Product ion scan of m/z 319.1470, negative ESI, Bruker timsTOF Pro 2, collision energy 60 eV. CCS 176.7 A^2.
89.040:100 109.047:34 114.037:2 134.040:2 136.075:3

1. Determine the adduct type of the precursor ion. [M-H]-
2. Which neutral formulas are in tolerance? C17H21FN2O3 (+2.0 ppm), C14H25ClF4O (+4.0 ppm), C11H22FN6O2P (+5.3 ppm); 33 CHNOPSFCl formulas within 10 ppm
3. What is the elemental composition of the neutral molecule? C17H21FN2O3
4. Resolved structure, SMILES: Cc1c(F)cccc1C(=O)NC1CCC(=O)NC1C1CCCO1
